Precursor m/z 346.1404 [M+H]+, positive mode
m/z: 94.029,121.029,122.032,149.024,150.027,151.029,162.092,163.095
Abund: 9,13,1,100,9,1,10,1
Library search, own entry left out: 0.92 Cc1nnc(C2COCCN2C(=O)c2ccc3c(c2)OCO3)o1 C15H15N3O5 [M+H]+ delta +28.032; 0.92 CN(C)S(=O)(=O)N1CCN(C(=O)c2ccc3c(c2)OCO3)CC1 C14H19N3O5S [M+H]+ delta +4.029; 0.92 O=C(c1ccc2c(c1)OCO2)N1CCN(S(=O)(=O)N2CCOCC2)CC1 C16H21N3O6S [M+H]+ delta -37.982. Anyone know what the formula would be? C17H19N3O5. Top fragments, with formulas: 162.092 C10H12NO+, 149.024 C8H5O3+, 121.029 C7H5O2+, 94.029 C5H4NO+. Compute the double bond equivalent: 10. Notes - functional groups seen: amide, benzene ring, morpholine. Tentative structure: c1(C(=O)N2CCOC(c3nnc(C(C)C)o3)C2)ccc2c(c1)OCO2. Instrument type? Bruker timsTOF Pro 2. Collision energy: 40 eV. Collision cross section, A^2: 181.1.
